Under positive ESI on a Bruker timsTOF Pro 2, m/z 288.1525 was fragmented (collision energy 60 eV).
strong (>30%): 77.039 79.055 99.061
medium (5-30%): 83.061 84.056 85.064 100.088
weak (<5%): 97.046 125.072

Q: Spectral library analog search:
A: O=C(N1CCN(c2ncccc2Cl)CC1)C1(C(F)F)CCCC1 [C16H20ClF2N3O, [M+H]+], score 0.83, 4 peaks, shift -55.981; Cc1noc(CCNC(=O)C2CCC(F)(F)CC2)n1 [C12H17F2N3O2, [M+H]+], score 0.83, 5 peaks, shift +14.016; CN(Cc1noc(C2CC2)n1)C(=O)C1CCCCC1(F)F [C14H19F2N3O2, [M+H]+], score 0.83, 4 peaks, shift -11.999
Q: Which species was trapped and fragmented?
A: [M+H]+
Q: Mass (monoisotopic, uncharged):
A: 287.1445
Q: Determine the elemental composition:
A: C13H19F2N3O2
Q: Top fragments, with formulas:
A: 100.088 C4H10N3+, 99.061 C6H8F+, 85.064 C5H9O+, 83.061 C4H7N2+
Q: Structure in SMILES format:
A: Cc1nc(CCN(C)C(=O)C2CCCC(F)(F)C2)no1
